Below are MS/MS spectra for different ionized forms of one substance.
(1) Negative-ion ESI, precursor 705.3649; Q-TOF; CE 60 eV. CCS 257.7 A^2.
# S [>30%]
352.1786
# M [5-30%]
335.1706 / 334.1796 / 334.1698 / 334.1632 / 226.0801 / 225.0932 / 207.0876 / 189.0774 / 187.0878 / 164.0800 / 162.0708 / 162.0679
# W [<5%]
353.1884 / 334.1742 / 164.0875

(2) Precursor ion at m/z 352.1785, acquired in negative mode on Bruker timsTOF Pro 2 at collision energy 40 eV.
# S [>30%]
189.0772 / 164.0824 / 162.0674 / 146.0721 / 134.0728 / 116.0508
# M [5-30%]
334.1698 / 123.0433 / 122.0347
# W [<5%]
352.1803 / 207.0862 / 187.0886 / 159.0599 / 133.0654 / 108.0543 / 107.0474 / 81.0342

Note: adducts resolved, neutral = 353.1861 from 705.3649 as [2M-H]-; 353.1858 from 352.1785 as [M-H]-.
{"formula": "C19H23N5O2", "fragments": "from the [2M-H]- precursor, 352.1786 C19H22N5O2-, 334.1698 C19H20N5O-, 189.0774 C9H9N4O-, 187.0878 C11H11N2O-, 162.0679 C8H8N3O-", "smiles": "CCn1c(C(=O)NCC2CC(c3nnc[nH]3)CC2O)cc2ccccc21", "name": "1-ethyl-N-{[(1S,2S,4R)-2-hydroxy-4-(4H-1,2,4-triazol-3-yl)cyclopentyl]methyl}-1H-indole-2-carboxamide"}
